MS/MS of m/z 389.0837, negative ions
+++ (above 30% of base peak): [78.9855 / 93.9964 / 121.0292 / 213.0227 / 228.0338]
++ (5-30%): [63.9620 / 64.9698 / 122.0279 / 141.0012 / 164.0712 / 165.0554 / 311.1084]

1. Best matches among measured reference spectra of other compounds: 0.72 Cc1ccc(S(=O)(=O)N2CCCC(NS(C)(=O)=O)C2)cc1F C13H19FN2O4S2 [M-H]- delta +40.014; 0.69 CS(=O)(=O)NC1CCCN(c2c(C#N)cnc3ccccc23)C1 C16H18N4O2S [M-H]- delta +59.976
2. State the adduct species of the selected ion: [M-H]-
3. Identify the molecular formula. C15H22N2O6S2
4. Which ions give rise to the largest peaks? 228.0338 C9H10NO4S-; 213.0227 C9H9O4S-; 141.0012 C6H5O2S-; 122.0279 C3H8NO2S-; 121.0292 C7H5O2-; 93.9964 CH4NO2S-; 78.9855 CH3O2S-; 63.9620 O2S-
5. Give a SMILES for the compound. CCOC(=O)c1cccc(S(=O)(=O)N2CCCC(NS(C)(=O)=O)C2)c1
6. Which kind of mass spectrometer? Orbitrap ID-X
7. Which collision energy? NCE 45%
